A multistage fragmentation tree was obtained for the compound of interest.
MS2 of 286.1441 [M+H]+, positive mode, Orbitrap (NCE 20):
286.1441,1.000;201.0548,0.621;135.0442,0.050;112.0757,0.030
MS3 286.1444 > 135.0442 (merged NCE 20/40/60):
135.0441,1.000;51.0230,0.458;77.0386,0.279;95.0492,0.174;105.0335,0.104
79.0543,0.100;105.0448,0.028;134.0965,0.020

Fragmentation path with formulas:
C17H20NO3+ -(C9H13NO)-> C8H7O2+
1. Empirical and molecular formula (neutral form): C17H19NO3
2. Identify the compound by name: piperine
3. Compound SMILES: O=C(C=CC=Cc1ccc2c(c1)OCO2)N1CCCCC1
